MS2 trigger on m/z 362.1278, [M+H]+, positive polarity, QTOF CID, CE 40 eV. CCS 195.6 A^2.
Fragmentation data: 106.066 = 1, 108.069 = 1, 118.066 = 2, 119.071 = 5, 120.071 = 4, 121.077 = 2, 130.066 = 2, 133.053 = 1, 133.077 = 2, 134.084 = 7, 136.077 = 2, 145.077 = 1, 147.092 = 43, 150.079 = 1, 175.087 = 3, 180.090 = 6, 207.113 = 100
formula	C18H20ClN3O3
smiles	c1cc(NC(=O)COC)ccc1NC(C)C(=O)Nc1ccccc1Cl
